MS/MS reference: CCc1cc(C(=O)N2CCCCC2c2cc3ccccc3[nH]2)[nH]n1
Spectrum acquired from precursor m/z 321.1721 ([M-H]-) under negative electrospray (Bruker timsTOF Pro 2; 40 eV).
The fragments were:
- 30-100%: 95.062 [C5H7N2-] 138.067 [C6H8N3O-] 182.097 [C13H12N-] 199.124 [C13H15N2-] 225.104 [C14H13N2O-]
- 5-30%: 116.050 [C8H6N-] 129.057 [C9H7N-] 130.065 [C9H8N-] 155.074 [C11H9N-] 156.081 [C11H10N-] 166.065 [C12H8N-] 170.098 [C12H12N-] 321.173 [C19H21N4O-]
- 0-5%: 120.056 [C6H6N3-] 168.082 [C12H10N-] 180.081 [C13H10N-] 196.076 [C13H10NO-] 197.108 [C13H13N2-]
CCS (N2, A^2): 183.8
